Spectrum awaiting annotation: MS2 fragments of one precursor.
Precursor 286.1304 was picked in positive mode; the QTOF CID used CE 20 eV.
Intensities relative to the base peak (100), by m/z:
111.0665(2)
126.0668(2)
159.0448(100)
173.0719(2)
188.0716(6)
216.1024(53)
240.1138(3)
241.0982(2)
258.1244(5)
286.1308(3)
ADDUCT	[M+H]+
NEUTRAL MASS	285.1226
PRECURSOR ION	C14H16N5O2+
FRAGMENTS	216.1024 C13H14NO2+, 188.0716 C11H10NO2+, 159.0448 C10H7O2+
FORMULA	C14H15N5O2
RDBE	10
SMILES	Cc1cccc2cc(C(=O)NCCCc3nn[nH]n3)oc12
NAME	7-methyl-N-[3-(2H-1,2,3,4-tetrazol-5-yl)propyl]-1-benzofuran-2-carboxamide
